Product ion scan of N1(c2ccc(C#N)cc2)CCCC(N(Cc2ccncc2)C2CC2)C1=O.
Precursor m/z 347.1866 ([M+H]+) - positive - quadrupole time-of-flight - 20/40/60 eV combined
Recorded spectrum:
strong (>30%): 93.0579 [C6H7N+] 106.0658 [C7H8N+] 148.1003 [C9H12N2+]
medium (5-30%): 79.0426 [C5H5N+] 120.0805 [C8H10N+] 133.0769 [C8H9N2+] 147.0925 [C9H11N2+] 347.1875 [C21H23N4O+]
